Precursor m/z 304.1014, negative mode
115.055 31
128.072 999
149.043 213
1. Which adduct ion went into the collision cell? [M-H]-
2. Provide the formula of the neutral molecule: C16H19NO3S
3. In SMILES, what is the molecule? CC1(C(=O)O)CCN(C(=O)C2SCCc3ccccc32)C1
4. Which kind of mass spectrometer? Bruker timsTOF Pro 2
5. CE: 40 eV
6. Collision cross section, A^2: 186.4
